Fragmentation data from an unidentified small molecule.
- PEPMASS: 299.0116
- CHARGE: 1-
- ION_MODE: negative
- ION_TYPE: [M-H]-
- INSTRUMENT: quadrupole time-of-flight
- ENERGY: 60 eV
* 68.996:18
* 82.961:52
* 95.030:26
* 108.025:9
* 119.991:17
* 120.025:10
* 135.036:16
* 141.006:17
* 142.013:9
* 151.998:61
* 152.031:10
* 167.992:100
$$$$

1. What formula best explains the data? C9H8F4N2O3S
2. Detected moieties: amide; sulfone; aniline nitrogen; benzene ring; trifluoromethyl; aryl fluoride
3. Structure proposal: NC(=O)CNc1ccc(F)cc1S(=O)(=O)C(F)(F)F
